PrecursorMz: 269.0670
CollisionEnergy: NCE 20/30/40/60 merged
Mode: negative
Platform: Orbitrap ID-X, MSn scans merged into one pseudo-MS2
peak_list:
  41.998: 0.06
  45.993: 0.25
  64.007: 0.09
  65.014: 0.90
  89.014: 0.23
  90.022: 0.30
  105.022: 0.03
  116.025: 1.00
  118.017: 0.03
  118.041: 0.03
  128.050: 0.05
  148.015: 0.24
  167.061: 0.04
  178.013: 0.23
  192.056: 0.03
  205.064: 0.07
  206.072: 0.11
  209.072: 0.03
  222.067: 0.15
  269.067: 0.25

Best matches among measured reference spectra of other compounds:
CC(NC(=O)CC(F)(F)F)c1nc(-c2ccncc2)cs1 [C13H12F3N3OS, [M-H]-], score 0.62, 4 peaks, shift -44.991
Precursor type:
[M-H]-
Candidate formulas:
C8H19ClN4S2 (+1.1 ppm), C13H10N4O3 (-3.8 ppm), C12H18Cl2F2 (-4.0 ppm); 15 CHNOPSFCl formulas within 5 ppm
Which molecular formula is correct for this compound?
C13H10N4O3
Resolved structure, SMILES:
O=[N+]([O-])c1ccc(NCc2ccccc2)c2nonc12
